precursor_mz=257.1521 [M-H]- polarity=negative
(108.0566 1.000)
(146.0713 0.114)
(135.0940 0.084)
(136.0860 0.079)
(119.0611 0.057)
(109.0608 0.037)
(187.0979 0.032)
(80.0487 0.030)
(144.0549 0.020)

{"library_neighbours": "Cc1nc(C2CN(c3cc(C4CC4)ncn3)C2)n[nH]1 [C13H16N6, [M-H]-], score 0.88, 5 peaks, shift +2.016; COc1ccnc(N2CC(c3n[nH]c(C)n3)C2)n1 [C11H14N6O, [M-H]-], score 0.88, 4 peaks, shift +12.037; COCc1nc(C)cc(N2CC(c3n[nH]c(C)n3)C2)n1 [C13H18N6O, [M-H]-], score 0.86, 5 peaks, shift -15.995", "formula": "C13H18N6", "precursor_ion": "C13H17N6-", "rdbe": "8", "groups": "pyrimidine", "smiles": "C(C)(C)c1cc(N2CC(c3n[nH]c(C)n3)C2)ncn1", "instrument": "Bruker timsTOF Pro 2", "collision_energy": "60 eV", "ccs": "173.0"}
